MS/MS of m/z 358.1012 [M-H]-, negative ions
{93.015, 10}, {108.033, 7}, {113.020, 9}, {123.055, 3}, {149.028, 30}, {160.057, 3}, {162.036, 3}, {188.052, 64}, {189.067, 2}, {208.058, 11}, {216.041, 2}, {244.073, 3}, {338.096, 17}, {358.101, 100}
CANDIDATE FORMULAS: C18H15F2N3O3 (+0.9 ppm), C21H17N3OS (-2.1 ppm), C11H21NO12 (+5.9 ppm), C12H24Cl2FN5S (-8.0 ppm); 93 CHNOPSFCl formulas within 10 ppm
FORMULA: C18H15F2N3O3
FRAGMENTS: 338.096 C18H13FN3O3-; 244.073 C12H10N3O3-; 208.058 C11H8F2NO-; 188.052 C11H7FNO-; 160.057 C10H7FN-; 113.020 C6H3F2-; 108.033 C5H4N2O-; 93.015 C6H2F-
GROUPS: amide; benzene ring; pyridine; aryl fluoride
SMILES: Cn1cc(NC(=O)CCc2ncc(-c3c(F)cccc3F)o2)ccc1=O
INSTRUMENT: Bruker timsTOF Pro 2
COLLISION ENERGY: stepped 20/40/60 eV
CCS: 191.7
